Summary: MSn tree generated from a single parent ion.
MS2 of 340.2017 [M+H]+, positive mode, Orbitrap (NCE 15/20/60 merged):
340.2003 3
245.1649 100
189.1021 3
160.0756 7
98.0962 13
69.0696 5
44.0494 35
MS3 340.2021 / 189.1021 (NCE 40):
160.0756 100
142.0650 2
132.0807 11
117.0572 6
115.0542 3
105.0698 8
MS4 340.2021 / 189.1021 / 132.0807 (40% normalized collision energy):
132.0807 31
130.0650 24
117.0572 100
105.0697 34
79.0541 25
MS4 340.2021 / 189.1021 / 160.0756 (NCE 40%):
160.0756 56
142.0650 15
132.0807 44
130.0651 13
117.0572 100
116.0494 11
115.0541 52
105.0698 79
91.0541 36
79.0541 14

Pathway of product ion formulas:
C20H26N3O2+, minus C9H13NO gives C11H13N2O+, minus C2H3NO gives C9H10N+
C20H26N3O2+, minus C9H13NO gives C11H13N2O+, minus CH3N gives C10H10NO+
Q: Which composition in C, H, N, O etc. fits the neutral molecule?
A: C20H25N3O2
Q: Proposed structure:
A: c1cnccc1OCC1CCCN(C(=O)Nc2cc(C)cc(C)c2)C1
